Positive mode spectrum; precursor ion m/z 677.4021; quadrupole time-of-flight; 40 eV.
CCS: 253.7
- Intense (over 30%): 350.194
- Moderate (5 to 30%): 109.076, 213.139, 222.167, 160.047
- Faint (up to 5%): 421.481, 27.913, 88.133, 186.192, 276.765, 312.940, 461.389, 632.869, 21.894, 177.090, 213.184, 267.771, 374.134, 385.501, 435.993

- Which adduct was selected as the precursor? [2M+Na]+
- Computed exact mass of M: 327.2059
- Proposed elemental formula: C18H25N5O
- IHD? 9
- Putative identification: rac-1-[(3-methyl-1H-pyrazol-5-yl)methyl]-3-{[(3R,4R)-1-methyl-4-phenylpyrrolidin-3-yl]methyl}urea
- Tentative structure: c1ccccc1C1CN(C)CC1CNC(=O)NCc1cc(C)n[nH]1
